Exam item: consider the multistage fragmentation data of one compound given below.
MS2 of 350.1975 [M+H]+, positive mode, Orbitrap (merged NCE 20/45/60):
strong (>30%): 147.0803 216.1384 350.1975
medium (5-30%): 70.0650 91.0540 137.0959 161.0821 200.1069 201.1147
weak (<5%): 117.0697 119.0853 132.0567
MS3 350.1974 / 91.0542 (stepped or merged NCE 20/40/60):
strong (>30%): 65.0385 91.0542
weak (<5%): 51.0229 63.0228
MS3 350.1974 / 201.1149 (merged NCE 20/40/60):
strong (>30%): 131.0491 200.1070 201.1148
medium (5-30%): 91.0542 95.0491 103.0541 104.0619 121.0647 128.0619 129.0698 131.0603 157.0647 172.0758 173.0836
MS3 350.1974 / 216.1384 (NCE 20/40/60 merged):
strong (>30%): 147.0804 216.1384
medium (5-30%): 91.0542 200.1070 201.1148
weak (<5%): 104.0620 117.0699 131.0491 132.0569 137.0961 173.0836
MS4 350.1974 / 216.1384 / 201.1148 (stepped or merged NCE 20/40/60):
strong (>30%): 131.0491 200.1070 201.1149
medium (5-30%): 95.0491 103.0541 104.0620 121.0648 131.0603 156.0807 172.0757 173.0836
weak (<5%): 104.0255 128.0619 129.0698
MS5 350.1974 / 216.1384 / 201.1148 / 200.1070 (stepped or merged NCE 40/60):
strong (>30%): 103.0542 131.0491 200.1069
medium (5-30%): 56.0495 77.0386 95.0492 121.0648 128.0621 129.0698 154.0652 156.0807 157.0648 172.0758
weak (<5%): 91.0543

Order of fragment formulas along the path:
C20H24N5O+, minus C7H9N4 gives C13H15NO+
C20H24N5O+, minus C6H6N4 gives C14H18NO+, minus CH3 gives C13H15NO+, minus H gives C13H14NO+
Which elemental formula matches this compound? C20H23N5O
Structure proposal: C1CN(C(=O)c2ccc(C(C)C)cc2)CCN1c1cccc2nncn12
